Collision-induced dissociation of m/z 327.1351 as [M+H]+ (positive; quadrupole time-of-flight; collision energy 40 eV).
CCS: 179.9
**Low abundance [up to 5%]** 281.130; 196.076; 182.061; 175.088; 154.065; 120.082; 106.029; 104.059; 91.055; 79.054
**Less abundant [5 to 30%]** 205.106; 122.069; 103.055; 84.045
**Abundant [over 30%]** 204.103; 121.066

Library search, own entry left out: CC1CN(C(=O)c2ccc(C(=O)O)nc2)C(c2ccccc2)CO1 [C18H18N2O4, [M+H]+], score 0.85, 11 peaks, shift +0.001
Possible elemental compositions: C11H18N8O2S (+1.5 ppm), C17H23ClO4 (-2.0 ppm), C18H18N2O4 (+3.6 ppm), C15H28ClFS2 (-8.2 ppm), C11H15FN8O3 (+8.3 ppm); 53 CHNOPSFCl formulas within 10 ppm
Molecular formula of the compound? C18H18N2O4
Composition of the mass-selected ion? C18H19N2O4+
Diagnostic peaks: 91.055 = benzyl/tropylium
So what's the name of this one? 5-(2-methyl-6-phenylmorpholine-4-carbonyl)pyridine-2-carboxylic acid
SMILES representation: CC1CN(C(=O)c2ccc(C(=O)O)nc2)CC(c2ccccc2)O1
